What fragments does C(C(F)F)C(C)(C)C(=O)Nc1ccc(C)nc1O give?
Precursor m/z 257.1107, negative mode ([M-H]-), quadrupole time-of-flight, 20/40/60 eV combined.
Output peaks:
mz 237.105 int 100.0 ion C12H14FN2O2-, mz 217.099 int 88.9 ion C12H13N2O2-, mz 257.111 int 43.0 ion C12H15F2N2O2-, mz 149.036 int 28.1 ion C7H5N2O2-, mz 202.075 int 17.2 ion C11H10N2O2-, mz 133.041 int 16.7 ion C7H5N2O-, mz 122.048 int 11.3 ion C6H6N2O-, mz 123.056 int 9.0 ion C6H7N2O-, mz 147.056 int 8.9 ion C8H7N2O-, mz 201.067 int 3.9 ion C11H9N2O2-
